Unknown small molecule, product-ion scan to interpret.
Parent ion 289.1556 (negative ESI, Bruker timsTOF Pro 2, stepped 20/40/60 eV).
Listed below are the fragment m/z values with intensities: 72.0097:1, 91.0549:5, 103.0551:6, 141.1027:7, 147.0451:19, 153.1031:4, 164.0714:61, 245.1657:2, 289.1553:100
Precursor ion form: [M-H]-. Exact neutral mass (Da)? 290.1630. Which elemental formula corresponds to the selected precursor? C16H21N2O3-. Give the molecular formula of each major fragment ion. 164.0714 C9H10NO2-, 147.0451 C9H7O2-, 141.1027 C7H13N2O-. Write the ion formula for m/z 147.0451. C9H7O2-. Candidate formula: C16H22N2O3. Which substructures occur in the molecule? carboxylic acid, amide, tertiary amine, benzene ring, pyrrolidine. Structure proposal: CC1CCCN1CC(=O)NC(Cc1ccccc1)C(=O)O.
